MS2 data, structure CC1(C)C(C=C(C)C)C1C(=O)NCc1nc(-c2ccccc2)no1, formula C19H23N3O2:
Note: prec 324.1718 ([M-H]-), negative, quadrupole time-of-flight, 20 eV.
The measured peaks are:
mass: [149.096, 166.124, 221.124, 221.129]
int: [4, 100, 8, 19]
label: ["C10H13O-", "C10H16NO-", null, null]
CCS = 194.0
